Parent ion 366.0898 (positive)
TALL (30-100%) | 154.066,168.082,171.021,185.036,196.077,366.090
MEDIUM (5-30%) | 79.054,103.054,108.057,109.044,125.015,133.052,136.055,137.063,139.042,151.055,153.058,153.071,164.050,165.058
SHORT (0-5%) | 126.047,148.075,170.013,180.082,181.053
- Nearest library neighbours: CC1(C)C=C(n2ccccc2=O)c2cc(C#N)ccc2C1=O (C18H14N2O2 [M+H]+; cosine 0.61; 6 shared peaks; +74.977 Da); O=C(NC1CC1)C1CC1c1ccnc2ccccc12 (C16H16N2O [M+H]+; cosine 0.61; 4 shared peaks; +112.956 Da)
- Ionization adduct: [M+H]+
- Which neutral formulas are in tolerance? C18H17ClFNO4 (-1.3 ppm), C10H19Cl2F2N5O3 (-2.1 ppm), C15H18ClF2NO5 (-4.5 ppm), C10H22F2N3O3PS2 (+4.6 ppm); 64 CHNOPSFCl formulas within 5 ppm
- Neutral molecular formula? C18H17ClFNO4
- Identify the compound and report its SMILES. COc1ccc(N2Cc3cc(Cl)cc(OC)c3OC(C)C2=O)cc1F
- Instrument: Orbitrap ID-X
- Which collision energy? stepped or merged NCE 20/30/60
